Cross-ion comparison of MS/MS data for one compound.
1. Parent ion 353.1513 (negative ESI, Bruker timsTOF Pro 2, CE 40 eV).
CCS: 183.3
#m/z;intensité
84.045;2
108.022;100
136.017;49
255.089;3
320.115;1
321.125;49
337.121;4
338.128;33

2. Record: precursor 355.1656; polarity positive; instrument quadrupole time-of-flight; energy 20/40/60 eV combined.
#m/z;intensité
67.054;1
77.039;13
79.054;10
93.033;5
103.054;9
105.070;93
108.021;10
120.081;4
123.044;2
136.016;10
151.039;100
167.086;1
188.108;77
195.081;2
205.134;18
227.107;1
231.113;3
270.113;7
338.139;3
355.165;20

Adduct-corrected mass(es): 354.1586 from 353.1513 as [M-H]-, 354.1583 from 355.1656 as [M+H]+.
1. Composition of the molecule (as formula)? C20H22N2O4
2. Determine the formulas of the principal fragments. from the [M+H]+ precursor, 205.134 C12H17N2O+, 188.108 C12H14NO+, 151.039 C8H7O3+, 105.070 C8H9+, 77.039 C6H5+
3. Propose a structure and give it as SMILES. COc1cccc(C(=O)NCc2cccc(CN3CCCC3=O)c2)c1O
